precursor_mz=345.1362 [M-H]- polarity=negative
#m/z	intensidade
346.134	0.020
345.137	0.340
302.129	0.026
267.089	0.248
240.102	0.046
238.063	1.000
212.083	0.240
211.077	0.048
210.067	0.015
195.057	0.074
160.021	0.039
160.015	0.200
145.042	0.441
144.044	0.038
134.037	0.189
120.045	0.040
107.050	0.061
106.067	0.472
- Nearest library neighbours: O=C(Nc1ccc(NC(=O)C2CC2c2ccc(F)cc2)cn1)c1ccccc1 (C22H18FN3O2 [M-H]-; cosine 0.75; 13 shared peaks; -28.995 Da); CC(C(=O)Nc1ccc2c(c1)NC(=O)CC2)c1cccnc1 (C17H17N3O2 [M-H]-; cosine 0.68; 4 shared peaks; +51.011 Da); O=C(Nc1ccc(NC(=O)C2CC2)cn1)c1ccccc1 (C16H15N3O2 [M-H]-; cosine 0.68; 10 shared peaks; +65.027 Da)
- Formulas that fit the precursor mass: C17H27FO2S2 (-0.5 ppm), C20H18N4O2 (+1.4 ppm), C13H28Cl2N2O4 (+2.5 ppm), C15H24FN2O4P (-6.6 ppm), C17H19F5N2 (-9.7 ppm); 72 CHNOPSFCl formulas within 10 ppm
- Chemical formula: C20H18N4O2
- Annotate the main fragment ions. 267.089 C14H11N4O2-; 238.063 C13H8N3O2-; 106.067 C7H8N-
- Structure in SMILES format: Cc1ccc(C(=O)Nc2ccc(NC(=O)c3ccccc3)nc2)c(C)n1
- Which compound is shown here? N-(6-benzamidopyridin-3-yl)-2,6-dimethylpyridine-3-carboxamide
- Instrument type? Bruker timsTOF Pro 2
- Collision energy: 40 eV
- Collision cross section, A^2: 194.6
